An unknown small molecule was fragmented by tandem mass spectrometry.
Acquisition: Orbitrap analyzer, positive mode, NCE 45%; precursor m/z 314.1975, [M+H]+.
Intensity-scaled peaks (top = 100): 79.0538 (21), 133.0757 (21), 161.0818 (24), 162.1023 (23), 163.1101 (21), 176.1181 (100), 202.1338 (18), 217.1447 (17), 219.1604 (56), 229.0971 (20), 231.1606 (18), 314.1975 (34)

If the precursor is [M+H]+, then M = 314.1975 - 1.0073 = 313.1902 Da.
Candidates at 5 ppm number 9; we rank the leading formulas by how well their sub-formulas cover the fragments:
C17H23N5O -0.1 ppm, 94%
C14H24FN5O2 -3.8 ppm, 77%
C9H25ClFN9 -1.0 ppm, 52%
C16H27NO5 +4.2 ppm, 23%
Fragment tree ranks C17H23N5O first (-0.1 ppm, RDBE 9).
Formulas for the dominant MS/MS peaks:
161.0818 C8H9N4+, loss of C9H15NO
79.0538 C6H7+, loss of C11H17N5O
Bond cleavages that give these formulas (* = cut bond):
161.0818 *c1nnnn1-c1ccc(C)cc1
79.0538 *c1ccc(*)cc1
So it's Cc1ccc(-n2nnnc2CNC(=O)CCC2CCCC2)cc1, which fits C17H23N5O.
